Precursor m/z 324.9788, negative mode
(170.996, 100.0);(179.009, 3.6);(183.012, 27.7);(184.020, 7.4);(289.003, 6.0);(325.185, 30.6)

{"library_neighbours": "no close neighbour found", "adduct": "[M-H]-", "neutral_mass": "325.9861", "candidate_formulas": "C13H8Cl2N2O4 (-0.1 ppm), C9H8F6O2S2 (-2.8 ppm), C9H15Cl2F2O2PS (-4.5 ppm), C7H2F4N6O3S (+4.8 ppm), C13H3FN6S2 (+4.9 ppm); 53 CHNOPSFCl formulas within 5 ppm", "formula": "C13H8Cl2N2O4", "instrument": "Orbitrap ID-X", "collision_energy": "45% (normalized)"}
